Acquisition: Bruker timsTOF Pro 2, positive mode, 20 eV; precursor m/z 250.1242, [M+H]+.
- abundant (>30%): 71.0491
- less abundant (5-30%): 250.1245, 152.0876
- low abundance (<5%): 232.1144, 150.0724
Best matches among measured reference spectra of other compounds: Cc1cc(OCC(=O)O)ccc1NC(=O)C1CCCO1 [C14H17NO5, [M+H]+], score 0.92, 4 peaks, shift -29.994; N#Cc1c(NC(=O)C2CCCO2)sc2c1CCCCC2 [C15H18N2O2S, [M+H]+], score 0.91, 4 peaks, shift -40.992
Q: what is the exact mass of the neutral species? 249.1165
Molecular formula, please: C14H16FNO2
Assign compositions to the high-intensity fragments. 152.0876 C9H11FN+, 71.0491 C4H7O+
Canonical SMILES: O=C(Nc1ccc(C2CC2)c(F)c1)C1CCCO1
